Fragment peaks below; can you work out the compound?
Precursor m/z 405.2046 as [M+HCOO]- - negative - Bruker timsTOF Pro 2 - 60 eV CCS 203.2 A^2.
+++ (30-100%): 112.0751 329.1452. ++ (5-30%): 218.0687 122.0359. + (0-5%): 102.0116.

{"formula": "C20H28N2O4", "smiles": "c1(C(=O)N2CCC(NC(=O)C(C)C3CC3)CC2)ccc(OC)c(OC)c1", "name": "2-cyclopropyl-N-[1-(3,4-dimethoxybenzoyl)piperidin-4-yl]propanamide"}
